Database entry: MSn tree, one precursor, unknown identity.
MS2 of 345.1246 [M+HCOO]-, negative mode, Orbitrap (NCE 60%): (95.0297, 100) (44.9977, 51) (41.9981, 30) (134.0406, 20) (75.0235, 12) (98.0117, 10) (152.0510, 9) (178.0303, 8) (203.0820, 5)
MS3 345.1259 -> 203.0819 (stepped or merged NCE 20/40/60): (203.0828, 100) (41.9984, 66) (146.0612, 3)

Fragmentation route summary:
C18H18FN2O4- -(C7H7FO2)-> C11H11N2O2-
formula	C17H17FN2O2
smiles	Fc1cccc(C(=O)NCC(=O)NC(C)c2ccccc2)c1
